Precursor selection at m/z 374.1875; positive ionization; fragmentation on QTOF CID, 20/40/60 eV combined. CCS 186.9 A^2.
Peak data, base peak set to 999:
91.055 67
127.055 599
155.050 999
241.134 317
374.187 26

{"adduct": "[M+H]+", "formula": "C23H23N3O2", "smiles": "O=C(NCc1ccccc1)N1CCN(C(=O)c2ccc3ccccc3c2)CC1"}
